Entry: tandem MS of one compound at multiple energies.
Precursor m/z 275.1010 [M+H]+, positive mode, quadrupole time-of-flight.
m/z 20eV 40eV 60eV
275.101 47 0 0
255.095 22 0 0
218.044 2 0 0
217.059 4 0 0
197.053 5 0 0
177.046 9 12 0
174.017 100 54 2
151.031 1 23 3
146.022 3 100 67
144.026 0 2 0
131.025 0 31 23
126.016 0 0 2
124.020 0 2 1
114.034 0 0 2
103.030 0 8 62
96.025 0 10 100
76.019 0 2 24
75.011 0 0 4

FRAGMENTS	255.095 C12H13F2N2O2+; 177.046 C9H6FN2O+; 174.017 C7H3F3NO+; 151.031 C7H4FN2O+; 146.022 C6H3F3N+
FORMULA	C12H13F3N2O2
NAME	3-methyl-4-[2-(trifluoromethyl)pyridine-3-carbonyl]morpholine
SMILES	C1(C)COCCN1C(=O)c1cccnc1C(F)(F)F
